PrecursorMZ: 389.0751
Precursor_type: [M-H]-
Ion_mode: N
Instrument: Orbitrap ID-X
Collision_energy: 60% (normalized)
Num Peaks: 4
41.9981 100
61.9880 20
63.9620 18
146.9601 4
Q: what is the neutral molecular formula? C17H18N4O3S2
Annotated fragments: 63.9620 O2S-
Putative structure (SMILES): O=S(=O)(NC1(c2nc(-c3cccnc3)no2)CCCCC1)c1cccs1
